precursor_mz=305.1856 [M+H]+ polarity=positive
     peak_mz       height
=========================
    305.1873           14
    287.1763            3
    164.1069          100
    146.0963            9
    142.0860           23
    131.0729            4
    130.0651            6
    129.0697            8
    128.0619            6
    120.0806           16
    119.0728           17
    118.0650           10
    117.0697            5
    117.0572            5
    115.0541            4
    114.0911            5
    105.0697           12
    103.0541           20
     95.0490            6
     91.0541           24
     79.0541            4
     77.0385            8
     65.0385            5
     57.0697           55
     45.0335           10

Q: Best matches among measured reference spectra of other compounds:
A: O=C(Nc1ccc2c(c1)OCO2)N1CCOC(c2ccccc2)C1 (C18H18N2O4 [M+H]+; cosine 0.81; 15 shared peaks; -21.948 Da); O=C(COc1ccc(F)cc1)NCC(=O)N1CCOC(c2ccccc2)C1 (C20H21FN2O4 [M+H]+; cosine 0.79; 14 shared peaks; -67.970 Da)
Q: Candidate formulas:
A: C15H26F2N2S (-0.5 ppm), C17H24N2O3 (-1.2 ppm), C12H24F4N2O2 (+3.1 ppm), C10H21FN8O2 (+3.9 ppm); 9 CHNOPSFCl formulas within 5 ppm
Q: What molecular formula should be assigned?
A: C17H24N2O3
Q: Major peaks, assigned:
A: 164.1069 C10H14NO+, 142.0860 C7H12NO2+, 120.0806 C8H10N+, 119.0728 C8H9N+, 105.0697 C8H9+, 103.0541 C8H7+, 91.0541 C7H7+, 57.0697 C4H9+
Q: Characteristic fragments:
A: 91.0541 = benzyl/tropylium, 57.0697 = butyl cation
Q: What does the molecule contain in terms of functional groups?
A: amide, benzene ring, morpholine
Q: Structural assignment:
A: CC(C)(C)C(=O)NCC(=O)N1CCOC(c2ccccc2)C1
Q: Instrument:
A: Orbitrap ID-X, MSn scans merged into one pseudo-MS2
Q: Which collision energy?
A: stepped or merged NCE 15/20/40/60
